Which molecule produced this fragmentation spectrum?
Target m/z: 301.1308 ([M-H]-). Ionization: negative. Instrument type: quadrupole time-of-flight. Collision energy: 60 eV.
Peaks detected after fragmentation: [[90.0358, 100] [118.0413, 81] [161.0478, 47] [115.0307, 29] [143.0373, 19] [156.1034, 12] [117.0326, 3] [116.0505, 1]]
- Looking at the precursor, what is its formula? C15H17N4O3-
- Fragment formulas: 161.0478 C7H5N4O-; 156.1034 C8H14NO2-; 143.0373 C7H3N4-; 118.0413 C6H4N3-
- How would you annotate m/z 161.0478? C7H5N4O-
- Based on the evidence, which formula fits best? C15H18N4O3
- Unsaturation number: 9
- Inferred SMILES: C1(C(=O)O)CCCCC1(C)NC(=O)c1ccc2[nH]nnc2c1
